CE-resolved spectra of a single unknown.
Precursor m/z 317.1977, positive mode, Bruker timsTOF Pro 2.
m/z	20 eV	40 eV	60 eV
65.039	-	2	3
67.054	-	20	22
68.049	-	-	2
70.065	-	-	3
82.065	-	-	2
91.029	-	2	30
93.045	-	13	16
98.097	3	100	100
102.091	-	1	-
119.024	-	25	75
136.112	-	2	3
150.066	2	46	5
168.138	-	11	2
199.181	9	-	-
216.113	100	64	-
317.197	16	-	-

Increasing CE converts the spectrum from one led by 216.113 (C12H14N3O+) to one led by 98.097 (C6H12N+).
{"adduct": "[M+H]+", "formula": "C17H24N4O2", "smiles": "COC1CCN(C2CCCC2N(C)C(=O)c2ccc(C#N)[nH]2)C1", "name": "5-cyano-N-[(1R,2S)-2-(3-methoxypyrrolidin-1-yl)cyclopentyl]-N-methyl-1H-pyrrole-2-carboxamide"}
